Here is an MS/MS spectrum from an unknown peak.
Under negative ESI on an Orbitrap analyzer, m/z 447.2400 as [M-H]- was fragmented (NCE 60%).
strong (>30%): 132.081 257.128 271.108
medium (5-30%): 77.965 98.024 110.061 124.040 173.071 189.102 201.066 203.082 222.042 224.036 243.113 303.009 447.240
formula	C26H32N4O3
name	2-METHYL-N-(3-{4-[4-(3-METHYLPHENYL)PIPERAZINE-1-CARBONYL]-2-OXOPYRROLIDIN-1-YL}PHENYL)PROPANAMIDE
smiles	c1(NC(=O)C(C)C)cccc(N2CC(C(=O)N3CCN(c4cccc(C)c4)CC3)CC2=O)c1
